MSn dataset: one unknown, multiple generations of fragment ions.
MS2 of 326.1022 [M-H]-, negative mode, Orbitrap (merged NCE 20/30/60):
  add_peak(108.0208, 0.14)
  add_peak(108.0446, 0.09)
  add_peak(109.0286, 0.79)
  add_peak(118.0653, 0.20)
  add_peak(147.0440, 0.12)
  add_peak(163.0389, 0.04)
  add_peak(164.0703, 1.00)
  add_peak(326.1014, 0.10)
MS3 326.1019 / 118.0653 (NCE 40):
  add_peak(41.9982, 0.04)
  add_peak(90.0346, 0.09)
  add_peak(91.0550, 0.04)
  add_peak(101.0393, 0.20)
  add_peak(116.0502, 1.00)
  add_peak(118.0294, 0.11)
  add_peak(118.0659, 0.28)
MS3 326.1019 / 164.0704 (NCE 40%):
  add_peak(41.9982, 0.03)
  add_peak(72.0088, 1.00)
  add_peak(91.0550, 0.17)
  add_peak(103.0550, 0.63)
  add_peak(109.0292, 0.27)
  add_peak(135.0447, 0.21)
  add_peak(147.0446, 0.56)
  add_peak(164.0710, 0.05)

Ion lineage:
C18H16NO5-, minus C10H8O5 gives C8H8N-
1. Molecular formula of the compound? C18H17NO5
2. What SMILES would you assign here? O=C(O)C(Cc1ccccc1)NC(=O)C1COc2ccccc2O1
